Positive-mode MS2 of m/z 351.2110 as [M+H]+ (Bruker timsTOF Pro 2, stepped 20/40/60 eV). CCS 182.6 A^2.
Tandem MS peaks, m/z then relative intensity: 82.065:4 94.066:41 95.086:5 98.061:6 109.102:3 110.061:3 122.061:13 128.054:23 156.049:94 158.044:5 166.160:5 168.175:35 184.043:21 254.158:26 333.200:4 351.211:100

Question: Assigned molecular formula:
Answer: C19H30N2O2S
Question: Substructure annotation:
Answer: amide; lactam; thioether; piperidine
Question: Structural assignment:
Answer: CC12CCC(=O)N1C(C(=O)N1CCCC3(CCCCCC3)C1)CS2
